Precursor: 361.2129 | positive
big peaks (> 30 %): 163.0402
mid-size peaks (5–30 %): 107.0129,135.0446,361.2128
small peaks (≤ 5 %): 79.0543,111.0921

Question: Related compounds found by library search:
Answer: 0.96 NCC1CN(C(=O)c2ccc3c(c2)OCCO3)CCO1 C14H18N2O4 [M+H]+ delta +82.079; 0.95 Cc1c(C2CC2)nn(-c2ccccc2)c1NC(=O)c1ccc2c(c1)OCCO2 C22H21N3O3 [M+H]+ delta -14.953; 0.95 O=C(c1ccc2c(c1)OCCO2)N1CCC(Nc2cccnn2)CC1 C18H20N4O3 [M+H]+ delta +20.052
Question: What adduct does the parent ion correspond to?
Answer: [M+H]+
Question: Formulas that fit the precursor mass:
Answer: C13H28N8O2S (+0.1 ppm), C20H28N2O4 (+2.0 ppm), C15H28F4N2O3 (+5.6 ppm), C20H29ClN4 (-6.8 ppm), C15H26F2N6O2 (-8.1 ppm); 41 CHNOPSFCl formulas within 10 ppm
Question: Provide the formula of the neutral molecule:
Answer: C20H28N2O4
Question: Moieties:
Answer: amide, benzene ring, piperidine
Question: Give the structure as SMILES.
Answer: CC(C)C(C)NC(=O)C1CCN(C(=O)c2ccc3c(c2)OCCO3)CC1
Question: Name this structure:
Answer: 1-(2,3-dihydro-1,4-benzodioxine-6-carbonyl)-N-(3-methylbutan-2-yl)piperidine-4-carboxamide
Question: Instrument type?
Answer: Bruker timsTOF Pro 2
Question: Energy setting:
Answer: stepped 20/40/60 eV
Question: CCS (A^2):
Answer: 193.3
